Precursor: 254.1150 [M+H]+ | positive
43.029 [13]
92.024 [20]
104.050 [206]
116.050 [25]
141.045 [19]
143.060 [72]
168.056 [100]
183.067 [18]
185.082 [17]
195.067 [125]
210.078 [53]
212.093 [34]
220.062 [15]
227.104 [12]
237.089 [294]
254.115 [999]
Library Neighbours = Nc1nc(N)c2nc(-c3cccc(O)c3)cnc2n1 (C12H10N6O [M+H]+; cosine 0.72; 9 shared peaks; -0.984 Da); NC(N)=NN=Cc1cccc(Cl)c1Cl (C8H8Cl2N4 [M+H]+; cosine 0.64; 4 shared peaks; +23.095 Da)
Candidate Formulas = C14H14F3N (-0.4 ppm), C12H11N7 (+0.5 ppm), C11H21ClFNS (+3.9 ppm), C11H15F4NO (-5.0 ppm); 9 CHNOPSFCl formulas within 5 ppm
Formula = C12H11N7
Neutral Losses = H3N (ammonia) to 237.089
Class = Organoheterocyclic compounds / Pteridines and derivatives
Name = triamterene
Smiles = Nc1nc(N)c2nc(-c3ccccc3)c(N)nc2n1
Instrument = Orbitrap ID-X
Collision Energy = merged NCE 20/60
